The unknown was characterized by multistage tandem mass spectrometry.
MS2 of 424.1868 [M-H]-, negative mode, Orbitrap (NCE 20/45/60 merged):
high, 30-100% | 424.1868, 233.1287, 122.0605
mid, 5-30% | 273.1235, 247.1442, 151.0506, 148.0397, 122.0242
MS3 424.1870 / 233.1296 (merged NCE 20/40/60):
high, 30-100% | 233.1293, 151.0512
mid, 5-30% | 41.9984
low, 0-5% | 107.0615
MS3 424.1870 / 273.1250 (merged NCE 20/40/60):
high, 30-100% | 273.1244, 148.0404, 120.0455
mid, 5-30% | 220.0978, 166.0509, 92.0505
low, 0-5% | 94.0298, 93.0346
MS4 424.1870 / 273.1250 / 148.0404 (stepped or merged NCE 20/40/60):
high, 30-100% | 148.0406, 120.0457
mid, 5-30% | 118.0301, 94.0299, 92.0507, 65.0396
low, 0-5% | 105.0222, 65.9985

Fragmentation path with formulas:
C23H26N3O5-, minus C10H9NO3 gives C13H17N2O2-
C23H26N3O5-, minus C8H9NO2 gives C15H17N2O3-, minus C7H11NO gives C8H6NO2-
- Write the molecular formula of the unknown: C23H27N3O5
- Annotated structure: O=C(Cn1c2c(c(=O)n(C3CCCCC3)c1=O)CCC2)Nc1ccc2c(c1)OCCO2
